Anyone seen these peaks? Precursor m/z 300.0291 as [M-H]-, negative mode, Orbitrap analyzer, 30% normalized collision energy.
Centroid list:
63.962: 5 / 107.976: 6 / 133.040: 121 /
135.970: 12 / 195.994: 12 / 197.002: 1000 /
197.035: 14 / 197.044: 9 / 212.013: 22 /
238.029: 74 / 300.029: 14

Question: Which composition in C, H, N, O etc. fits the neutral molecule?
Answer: C10H11N3O6S
Question: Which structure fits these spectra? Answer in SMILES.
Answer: O=C(O)C(CO)NS(=O)(=O)c1ccc2[nH]c(=O)[nH]c2c1
